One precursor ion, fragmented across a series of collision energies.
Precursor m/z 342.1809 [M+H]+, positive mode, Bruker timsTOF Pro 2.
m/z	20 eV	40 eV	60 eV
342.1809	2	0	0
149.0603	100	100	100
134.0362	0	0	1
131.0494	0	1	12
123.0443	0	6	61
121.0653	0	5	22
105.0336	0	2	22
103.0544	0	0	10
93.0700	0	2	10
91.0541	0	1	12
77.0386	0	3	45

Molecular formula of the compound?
C19H23N3O3
What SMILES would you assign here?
Cc1nn(Cc2ccc3c(c2)OCCO3)c(C)c1C1CCCC(=O)N1
